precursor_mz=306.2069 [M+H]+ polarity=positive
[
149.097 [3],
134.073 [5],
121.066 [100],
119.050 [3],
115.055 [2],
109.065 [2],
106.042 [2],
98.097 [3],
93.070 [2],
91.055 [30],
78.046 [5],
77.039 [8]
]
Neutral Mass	305.1991
Formula	C18H27NO3
Diagnostic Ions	91.055 = benzyl/tropylium; 77.039 = phenyl
Smiles	CCC(C(=O)N1CCCC(COC)C1)c1ccc(OC)cc1
Instrument	Bruker timsTOF Pro 2
Collision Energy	60 eV
Ccs	173.9
